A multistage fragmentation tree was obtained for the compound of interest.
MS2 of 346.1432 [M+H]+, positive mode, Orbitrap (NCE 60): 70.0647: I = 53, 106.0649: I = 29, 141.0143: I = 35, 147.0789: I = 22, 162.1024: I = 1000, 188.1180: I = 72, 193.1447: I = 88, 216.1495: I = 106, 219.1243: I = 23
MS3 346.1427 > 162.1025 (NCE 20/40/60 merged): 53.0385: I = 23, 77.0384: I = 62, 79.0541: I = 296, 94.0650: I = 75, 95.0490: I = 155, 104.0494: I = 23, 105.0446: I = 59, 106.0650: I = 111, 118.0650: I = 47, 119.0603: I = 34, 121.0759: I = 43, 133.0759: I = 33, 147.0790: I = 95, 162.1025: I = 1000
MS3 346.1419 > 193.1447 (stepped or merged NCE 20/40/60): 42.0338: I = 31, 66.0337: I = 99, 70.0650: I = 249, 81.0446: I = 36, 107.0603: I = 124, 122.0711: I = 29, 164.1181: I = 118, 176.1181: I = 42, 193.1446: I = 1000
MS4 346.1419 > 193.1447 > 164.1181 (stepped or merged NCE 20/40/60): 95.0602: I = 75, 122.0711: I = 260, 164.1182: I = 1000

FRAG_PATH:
C17H21ClN5O+ -(C8H9ClN2O)-> C9H12N3+
Q: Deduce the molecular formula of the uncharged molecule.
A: C17H20ClN5O
Q: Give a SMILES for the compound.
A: c1nc2c(c(N3CCC(Oc4ncc(Cl)cn4)CC3)n1)CCCC2
